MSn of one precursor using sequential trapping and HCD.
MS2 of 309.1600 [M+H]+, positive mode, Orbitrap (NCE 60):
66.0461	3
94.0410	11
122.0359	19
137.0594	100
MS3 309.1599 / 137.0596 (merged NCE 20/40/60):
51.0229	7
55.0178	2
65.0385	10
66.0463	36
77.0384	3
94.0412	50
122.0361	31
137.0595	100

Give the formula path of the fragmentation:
C19H21N2O2+, minus C11H12N2 gives C8H9O2+
- Which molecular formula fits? C19H20N2O2
- Proposed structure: CCOc1ccc(CNc2cccc3cccnc23)cc1OC
